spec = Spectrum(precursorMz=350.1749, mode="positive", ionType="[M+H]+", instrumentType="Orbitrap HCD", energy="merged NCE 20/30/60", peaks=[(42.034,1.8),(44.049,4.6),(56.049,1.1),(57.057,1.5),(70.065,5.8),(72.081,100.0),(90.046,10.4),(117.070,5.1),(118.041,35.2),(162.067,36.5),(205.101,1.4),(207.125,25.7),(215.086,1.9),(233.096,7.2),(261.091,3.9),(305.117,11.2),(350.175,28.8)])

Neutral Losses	C2H7N (dimethylamine or ethylamine) to 305.117
Formula	C22H23NO3
Smiles	CN(C)CCOC(=O)c1ccc(COc2cccc3ccccc23)cc1
